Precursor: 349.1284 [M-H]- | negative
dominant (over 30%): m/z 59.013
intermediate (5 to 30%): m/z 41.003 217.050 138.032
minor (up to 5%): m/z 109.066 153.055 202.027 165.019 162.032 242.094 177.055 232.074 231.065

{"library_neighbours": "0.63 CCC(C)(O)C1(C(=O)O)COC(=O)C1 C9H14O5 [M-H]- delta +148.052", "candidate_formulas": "C13H22F4O6 (+1.2 ppm), C14H26F4OS2 (-1.3 ppm), C18H22O7 (-2.5 ppm); 38 CHNOPSFCl formulas within 5 ppm", "formula": "C18H22O7", "fragments": "217.050 C12H9O4-, 59.013 C2H3O2-, 41.003 C2HO-", "class": "1-benzopyrans", "smiles": "COc1cc(OC)c2c(=O)cc(CC(O)CCCCC(=O)O)oc2c1", "instrument": "Orbitrap ID-X", "collision_energy": "NCE 60"}
